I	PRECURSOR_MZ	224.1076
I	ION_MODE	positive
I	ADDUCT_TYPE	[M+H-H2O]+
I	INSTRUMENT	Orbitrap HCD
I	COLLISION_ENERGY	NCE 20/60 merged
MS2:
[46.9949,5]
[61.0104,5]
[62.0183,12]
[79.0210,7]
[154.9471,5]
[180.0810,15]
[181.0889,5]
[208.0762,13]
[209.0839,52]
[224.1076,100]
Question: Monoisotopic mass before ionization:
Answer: 241.1103
Question: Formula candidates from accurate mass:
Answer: C8H15N7S (-0.3 ppm), C7H17ClFN5O (+1.3 ppm), C6H17FN5O2P (+2.1 ppm), C12H16FNO3 (-2.2 ppm), C15H15NO2 (+2.5 ppm); 7 CHNOPSFCl formulas within 5 ppm
Question: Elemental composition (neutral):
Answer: C15H15NO2
Question: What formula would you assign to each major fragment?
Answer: 209.0839 C14H11NO+; 208.0762 C14H10NO+; 181.0889 C13H11N+; 180.0810 C13H10N+
Question: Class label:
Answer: Benzoic acids and derivatives
Question: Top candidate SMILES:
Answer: Cc1cccc(Nc2ccccc2C(=O)O)c1C
Question: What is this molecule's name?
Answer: mefenamic acid
